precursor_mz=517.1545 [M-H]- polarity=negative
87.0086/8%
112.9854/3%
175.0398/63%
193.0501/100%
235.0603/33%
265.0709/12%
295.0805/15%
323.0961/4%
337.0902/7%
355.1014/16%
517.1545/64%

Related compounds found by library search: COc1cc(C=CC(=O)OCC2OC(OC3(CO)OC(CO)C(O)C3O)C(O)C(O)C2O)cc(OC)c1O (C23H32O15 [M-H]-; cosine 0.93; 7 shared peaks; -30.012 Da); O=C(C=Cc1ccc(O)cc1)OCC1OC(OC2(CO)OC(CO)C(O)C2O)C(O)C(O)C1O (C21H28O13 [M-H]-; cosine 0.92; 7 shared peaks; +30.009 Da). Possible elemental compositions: C22H30O14 (-3.4 ppm), C20H23F5N8OS (-3.5 ppm), C19H33ClFN2O9P (+4.2 ppm); 250 CHNOPSFCl formulas within 5 ppm. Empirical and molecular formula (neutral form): C22H30O14. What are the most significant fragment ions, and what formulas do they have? 355.1014 C16H19O9-; 295.0805 C14H15O7-; 235.0603 C12H11O5-; 193.0501 C10H9O4-; 175.0398 C10H7O3-. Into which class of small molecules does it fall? Hydroxycinnamic acids and derivatives. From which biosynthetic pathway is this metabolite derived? Shikimates and Phenylpropanoids > Phenylpropanoids (C6-C3). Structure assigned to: Arillatose B. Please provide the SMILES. COc1cc(C=CC(=O)OCC2OC(OC3(CO)OC(CO)C(O)C3O)C(O)C(O)C2O)ccc1O. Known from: Beta vulgaris. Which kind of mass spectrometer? Orbitrap ID-X. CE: NCE 20%.
